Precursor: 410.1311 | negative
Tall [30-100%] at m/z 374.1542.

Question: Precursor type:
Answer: [M+Cl]-
Question: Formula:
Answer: C19H25N3O3S
Question: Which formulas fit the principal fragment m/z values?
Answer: 374.1542 C19H24N3O3S-
Question: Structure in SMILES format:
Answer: C1CCN(S(=O)(=O)c2c(C)[nH]c(C(=O)Nc3cccc(C)c3C)c2C)C1
Question: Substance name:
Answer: N-(2,3-DIMETHYLPHENYL)-3,5-DIMETHYL-4-(PYRROLIDINE-1-SULFONYL)-1H-PYRROLE-2-CARBOXAMIDE
Question: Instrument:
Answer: Orbitrap ID-X
Question: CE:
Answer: 15% (normalized)
